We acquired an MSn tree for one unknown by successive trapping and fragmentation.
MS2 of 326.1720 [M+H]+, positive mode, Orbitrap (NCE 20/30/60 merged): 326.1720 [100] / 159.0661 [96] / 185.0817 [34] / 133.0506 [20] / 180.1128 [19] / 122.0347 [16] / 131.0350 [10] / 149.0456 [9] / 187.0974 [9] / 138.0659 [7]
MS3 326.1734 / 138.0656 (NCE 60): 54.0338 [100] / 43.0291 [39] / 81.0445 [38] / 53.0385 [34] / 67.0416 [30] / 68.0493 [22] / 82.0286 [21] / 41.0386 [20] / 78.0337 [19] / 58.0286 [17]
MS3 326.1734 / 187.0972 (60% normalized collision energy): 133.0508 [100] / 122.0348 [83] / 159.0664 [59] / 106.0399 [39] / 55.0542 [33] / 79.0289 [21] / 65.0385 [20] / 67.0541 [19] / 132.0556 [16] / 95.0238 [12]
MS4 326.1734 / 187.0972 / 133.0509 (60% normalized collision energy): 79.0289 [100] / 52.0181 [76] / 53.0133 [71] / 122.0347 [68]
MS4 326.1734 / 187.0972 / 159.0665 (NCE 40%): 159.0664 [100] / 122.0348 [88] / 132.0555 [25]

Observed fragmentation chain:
C16H20N7O+, minus C10H12N4 gives C6H8N3O+
C16H20N7O+, minus C6H9N3O gives C10H11N4+, minus C4H6 gives C6H5N4+
C16H20N7O+, minus C6H9N3O gives C10H11N4+, minus C2H4 gives C8H7N4+
Q: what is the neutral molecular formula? C16H19N7O. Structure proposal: N1(c2nccc(C#N)n2)CCC(c2nn(C)c(=O)n2C2CC2)CC1. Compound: 2-[4-(4-cyclopropyl-1-methyl-5-oxo-4,5-dihydro-1H-1,2,4-triazol-3-yl)piperidin-1-yl]pyrimidine-4-carbonitrile.
